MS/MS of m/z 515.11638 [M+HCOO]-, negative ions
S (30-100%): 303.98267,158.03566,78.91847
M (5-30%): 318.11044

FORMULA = C20H23BrN8O
GROUPS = aniline nitrogen, urea, benzene ring, pyrrolidine, imidazole, pyrimidine, aryl bromide
SMILES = O=C(Nc1cccc(Nc2ncc(Br)c(NCCc3cnc[nH]3)n2)c1)N1CCCC1
INSTRUMENT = Orbitrap ID-X
COLLISION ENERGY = NCE 60
